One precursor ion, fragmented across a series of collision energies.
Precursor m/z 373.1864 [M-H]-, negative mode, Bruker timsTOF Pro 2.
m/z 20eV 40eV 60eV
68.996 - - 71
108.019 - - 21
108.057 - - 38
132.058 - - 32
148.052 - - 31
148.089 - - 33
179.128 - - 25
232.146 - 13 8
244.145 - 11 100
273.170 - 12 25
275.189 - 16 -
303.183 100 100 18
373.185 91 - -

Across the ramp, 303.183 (C16H23N4O2-) is the base peak at the low end and 244.145 (C14H18N3O-) at the high end.
- Which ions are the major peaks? 303.183 C16H23N4O2-; 273.170 C15H21N4O-; 244.145 C14H18N3O-; 232.146 C13H18N3O-; 148.089 C8H10N3-; 148.052 C7H6N3O-; 108.057 C5H6N3-; 108.019 C4H2N3O-
- Neutral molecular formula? C17H25F3N4O2
- Give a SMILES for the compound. O=C(Nc1c[nH]nc1C1CCCN(CC(O)C(F)(F)F)C1)C1CCCC1
